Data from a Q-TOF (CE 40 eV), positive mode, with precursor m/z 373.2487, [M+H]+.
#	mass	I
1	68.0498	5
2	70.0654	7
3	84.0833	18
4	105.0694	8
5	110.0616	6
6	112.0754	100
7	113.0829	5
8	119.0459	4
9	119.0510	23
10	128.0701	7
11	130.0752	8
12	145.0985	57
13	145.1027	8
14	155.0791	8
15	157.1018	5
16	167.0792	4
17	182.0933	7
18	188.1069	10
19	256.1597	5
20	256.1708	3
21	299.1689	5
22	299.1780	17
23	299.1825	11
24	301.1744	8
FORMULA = C22H32N2O3
SMILES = c1ccc(C)c(C2CCCN2C(=O)C2CCN(C(=O)OC(C)(C)C)CC2)c1
